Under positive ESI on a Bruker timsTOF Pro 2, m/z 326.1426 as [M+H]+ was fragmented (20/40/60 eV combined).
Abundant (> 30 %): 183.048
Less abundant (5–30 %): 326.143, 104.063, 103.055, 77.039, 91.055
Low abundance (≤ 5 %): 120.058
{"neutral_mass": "325.1348", "formula": "C16H23NO4S", "fragments": "183.048 C9H11O2S+, 104.063 C8H8+, 103.055 C8H7+", "diagnostic_ions": "91.055 = benzyl/tropylium; 77.039 = phenyl", "smiles": "Cc1ccc(CNC(=O)C2(C(C)C)COC2)cc1S(C)(=O)=O"}
